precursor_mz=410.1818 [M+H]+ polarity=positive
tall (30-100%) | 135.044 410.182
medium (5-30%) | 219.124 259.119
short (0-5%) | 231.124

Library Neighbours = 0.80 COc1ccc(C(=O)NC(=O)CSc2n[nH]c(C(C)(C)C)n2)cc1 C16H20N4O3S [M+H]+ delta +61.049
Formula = C21H23N5O4
Fragments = 259.119 C13H15N4O2+; 219.124 C11H15N4O+; 135.044 C8H7O2+
Groups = amide, benzene ring, pyrazole, pyrimidine
Smiles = Cc1cc(C)n(-c2nc(C)c(C)c(=O)n2CC(=O)NCc2ccc3c(c2)OCO3)n1
Instrument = Orbitrap ID-X
Collision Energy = 20% (normalized)
